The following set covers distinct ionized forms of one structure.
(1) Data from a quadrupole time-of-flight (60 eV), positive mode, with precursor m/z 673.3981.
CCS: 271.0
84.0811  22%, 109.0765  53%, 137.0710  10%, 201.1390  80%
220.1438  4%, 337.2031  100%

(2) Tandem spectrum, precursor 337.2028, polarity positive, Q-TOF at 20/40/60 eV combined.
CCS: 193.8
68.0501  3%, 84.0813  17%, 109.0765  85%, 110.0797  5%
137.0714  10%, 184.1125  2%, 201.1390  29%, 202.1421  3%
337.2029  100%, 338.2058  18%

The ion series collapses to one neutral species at 336.1954 from 673.3981 as [2M+H]+; 336.1955 from 337.2028 as [M+H]+.
Which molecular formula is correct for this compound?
C20H24N4O
Major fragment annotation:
from the [M+H]+ precursor, 201.1390 C13H17N2+; 137.0714 C7H9N2O+; 109.0765 C6H9N2+; 84.0813 C5H10N+; 68.0501 C4H6N+
What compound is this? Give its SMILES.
Cc1n[nH]c(C)c1CC(=O)N1CCC(c2c[nH]c3ccccc23)CC1
